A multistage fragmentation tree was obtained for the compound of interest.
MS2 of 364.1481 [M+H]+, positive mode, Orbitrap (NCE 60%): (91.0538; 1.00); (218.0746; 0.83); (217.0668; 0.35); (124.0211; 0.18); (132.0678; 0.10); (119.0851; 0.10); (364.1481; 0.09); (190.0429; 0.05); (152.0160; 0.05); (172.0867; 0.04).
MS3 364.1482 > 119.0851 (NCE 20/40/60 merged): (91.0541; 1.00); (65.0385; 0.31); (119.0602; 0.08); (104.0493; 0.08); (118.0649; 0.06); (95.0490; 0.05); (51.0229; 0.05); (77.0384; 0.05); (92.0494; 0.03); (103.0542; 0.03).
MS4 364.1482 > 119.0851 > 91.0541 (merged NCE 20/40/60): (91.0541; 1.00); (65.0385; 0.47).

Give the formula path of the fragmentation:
C21H22N3OS+ -(C12H11N3OS)-> C9H11+ -(C2H4)-> C7H7+
MolecularFormula: C21H21N3OS. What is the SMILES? N(C(=O)C(CC)c1ccccc1)c1cccc(-c2cn3c(n2)SCC3)c1.
